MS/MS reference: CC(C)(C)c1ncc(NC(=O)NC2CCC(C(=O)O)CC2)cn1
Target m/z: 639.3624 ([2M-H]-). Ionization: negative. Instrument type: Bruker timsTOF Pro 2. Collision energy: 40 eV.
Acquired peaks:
Mass;abundance;assignment
319.177;100;C16H23N4O3-
168.067;22;C8H10NO3-
150.104;16;C8H12N3-
CCS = 274.1
